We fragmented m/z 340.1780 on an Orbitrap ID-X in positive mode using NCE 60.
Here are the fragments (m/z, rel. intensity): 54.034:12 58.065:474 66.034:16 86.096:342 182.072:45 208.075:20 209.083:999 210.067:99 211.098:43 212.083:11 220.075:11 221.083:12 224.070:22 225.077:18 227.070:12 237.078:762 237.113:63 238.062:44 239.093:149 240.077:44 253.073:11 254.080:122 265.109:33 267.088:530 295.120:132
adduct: [M+H]+
neutral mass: 339.1695
precursor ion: C18H22N5O2+
diagnostic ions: 58.065 = dimethyliminium
formula: C18H21N5O2
rdbe: 11
name: RET-IN-3
smiles: CN(C)CCCNc1ccn2ncc(-c3ccc4c(c3)OCO4)c2n1
